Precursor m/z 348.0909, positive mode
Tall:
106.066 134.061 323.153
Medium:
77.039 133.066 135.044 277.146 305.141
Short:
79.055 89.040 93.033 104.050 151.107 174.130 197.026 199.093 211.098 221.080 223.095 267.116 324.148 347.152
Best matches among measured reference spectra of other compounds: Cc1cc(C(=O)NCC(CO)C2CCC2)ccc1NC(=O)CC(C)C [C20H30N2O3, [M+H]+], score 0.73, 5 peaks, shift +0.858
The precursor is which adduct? [M+H]+
Formulas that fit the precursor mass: C14H18FNO6S (-0.8 ppm), C17H17NO5S (+2.5 ppm), C10H17F3N3O5P (-6.2 ppm), C17H14FNO6 (+9.0 ppm); 85 CHNOPSFCl formulas within 10 ppm
Formula: C17H17NO5S
Which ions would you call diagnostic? 77.039 = phenyl
Report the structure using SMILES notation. O=C(O)c1cccc(CNS(=O)(=O)c2ccc3c(c2)CCCO3)c1
Which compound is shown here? 3-[(3,4-dihydro-2H-1-benzopyran-6-sulfonamido)methyl]benzoic acid
Instrument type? Bruker timsTOF Pro 2
Energy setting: 40 eV
Collision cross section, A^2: 189.7
